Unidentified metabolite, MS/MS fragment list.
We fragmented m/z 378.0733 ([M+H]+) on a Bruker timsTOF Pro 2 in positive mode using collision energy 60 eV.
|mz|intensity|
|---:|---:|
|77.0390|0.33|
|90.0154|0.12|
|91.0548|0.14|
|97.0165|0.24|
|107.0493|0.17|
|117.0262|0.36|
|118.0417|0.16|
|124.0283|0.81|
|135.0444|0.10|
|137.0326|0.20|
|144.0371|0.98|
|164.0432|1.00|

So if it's [M+H]+, the molecule itself is 378.0733 - 1.0073 = 377.0660 Da.
The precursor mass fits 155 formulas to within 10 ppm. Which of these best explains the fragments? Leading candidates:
C12H8F5N7O2 +0.2 ppm, 100%
C20H7N7O2 -0.3 ppm, 100%
C14H14F3N3O4S +0.8 ppm, 100%
C12H11N9O4S +1.5 ppm, 100%
Both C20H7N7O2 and C14H14F3N3O4S rationalize the MS/MS pattern to the same extent, and the correct formula is C14H14F3N3O4S (+0.8 ppm, RDBE 8).
Annotated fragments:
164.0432 C5H5F3N3+, loss of C9H10O4S
144.0371 C5H4F2N3+, loss of C9H11FO4S
137.0326 C4H4F3N2+, loss of C10H11NO4S
135.0444 C8H7O2+, loss of C6H8F3N3O2S
117.0262 C4H3F2N2+, loss of C10H12FNO4S
107.0493 C7H7O+, loss of C7H8F3N3O3S
77.0390 C6H5+, loss of C8H10F3N3O4S; phenyl
The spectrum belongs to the C14H14F3N3O4S compound CCn1ncc(NS(=O)(=O)c2ccc(C(=O)O)cc2C)c1C(F)(F)F.
